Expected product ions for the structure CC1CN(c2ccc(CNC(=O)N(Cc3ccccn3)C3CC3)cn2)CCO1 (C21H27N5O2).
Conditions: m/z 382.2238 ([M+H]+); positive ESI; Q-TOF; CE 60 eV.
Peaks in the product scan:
77.0396 (4), 79.0545 (4), 91.0551 (3), 92.0501 (48), 94.0660 (4), 99.0683 (9), 105.0580 (8), 106.0661 (37), 117.0569 (5), 119.0612 (14), 119.0736 (3), 120.0815 (12), 130.0659 (6), 132.0692 (41), 135.0685 (4), 146.0861 (8), 147.0927 (12), 149.1084 (4), 176.0897 (19), 191.1186 (100)
Collision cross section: 200.8
